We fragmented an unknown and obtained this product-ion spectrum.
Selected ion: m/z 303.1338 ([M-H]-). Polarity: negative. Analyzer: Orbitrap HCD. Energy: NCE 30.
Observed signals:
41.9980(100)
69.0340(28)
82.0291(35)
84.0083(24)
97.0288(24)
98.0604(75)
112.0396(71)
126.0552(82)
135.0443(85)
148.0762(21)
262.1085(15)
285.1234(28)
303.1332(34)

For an [M-H]- ion, the uncharged species has mass 303.1338 + 1.0073 = 304.1411 Da.
15 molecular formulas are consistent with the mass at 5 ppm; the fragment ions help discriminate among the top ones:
C10H21N6O3P -0.7 ppm, 93%
C9H17FN8O3 +1.0 ppm, 93%
C11H21ClN6O2 -1.2 ppm, 93%
C16H20N2O4 -4.0 ppm, 97%
C12H16N8O2 +4.8 ppm, 93%
C16H20N2O4 (-4.0 ppm, RDBE 8) gives the best fit to the product ions.
Peak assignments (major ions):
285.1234 C16H17N2O3-, loss of water (H2O)
135.0443 C8H7O2-, loss of C8H12N2O2
126.0552 C6H8NO2-, loss of C10H11NO2
112.0396 C5H6NO2-, loss of C11H13NO2
98.0604 C5H8NO-, loss of C11H11NO3
97.0288 C5H5O2-, loss of C11H14N2O2
82.0291 C4H4NO-, loss of C12H15NO3
69.0340 C4H5O-, loss of C12H14N2O3
41.9980 CNO-, loss of C15H19NO3; cyanate
Taken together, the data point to c1(C)onc(C)c1CC(=O)NCC1(O)CCCc2occc21 (C16H20N2O4).
